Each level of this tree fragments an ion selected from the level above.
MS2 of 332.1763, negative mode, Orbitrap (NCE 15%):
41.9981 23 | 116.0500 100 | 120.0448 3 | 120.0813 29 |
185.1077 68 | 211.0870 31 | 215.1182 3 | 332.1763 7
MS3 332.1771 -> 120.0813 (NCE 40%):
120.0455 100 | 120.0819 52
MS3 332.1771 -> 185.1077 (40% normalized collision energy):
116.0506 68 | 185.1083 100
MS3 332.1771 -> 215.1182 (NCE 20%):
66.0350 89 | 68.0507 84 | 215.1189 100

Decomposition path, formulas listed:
C21H22N3O- -(C13H12N2O)-> C8H10N-
C21H22N3O- -(C9H9NO)-> C12H13N2-
C21H22N3O- -(C8H7N)-> C13H15N2O-
In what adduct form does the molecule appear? [M-H]-
Which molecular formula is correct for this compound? C21H23N3O
Elucidated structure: C1CC(C(C#N)c2ccccc2)N(C(=O)Nc2ccc(CC)cc2)C1
